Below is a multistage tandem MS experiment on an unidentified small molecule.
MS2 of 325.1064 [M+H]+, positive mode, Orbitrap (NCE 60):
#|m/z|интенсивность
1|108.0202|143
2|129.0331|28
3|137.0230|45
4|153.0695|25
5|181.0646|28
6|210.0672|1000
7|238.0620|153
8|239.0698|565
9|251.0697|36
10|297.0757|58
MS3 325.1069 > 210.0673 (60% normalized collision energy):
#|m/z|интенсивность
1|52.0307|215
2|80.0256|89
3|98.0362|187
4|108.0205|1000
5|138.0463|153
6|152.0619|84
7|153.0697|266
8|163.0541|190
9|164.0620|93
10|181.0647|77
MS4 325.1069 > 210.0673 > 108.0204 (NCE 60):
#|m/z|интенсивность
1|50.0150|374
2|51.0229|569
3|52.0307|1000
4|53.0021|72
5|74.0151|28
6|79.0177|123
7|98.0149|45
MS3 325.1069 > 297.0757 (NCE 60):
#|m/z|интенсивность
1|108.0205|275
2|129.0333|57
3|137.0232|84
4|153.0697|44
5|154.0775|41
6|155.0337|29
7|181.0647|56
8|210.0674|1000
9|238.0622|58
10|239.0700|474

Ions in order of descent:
C19H17O5+ -(C5H7O3)-> C14H10O2+
C19H17O5+ -(C2H4)-> C17H13O5+
FORMULA	C19H16O5
CLASS	Flavonoids / Flavones
SMILES	CCOC(=O)COc1ccc2c(=O)cc(-c3ccccc3)oc2c1
NAME	Efloxate
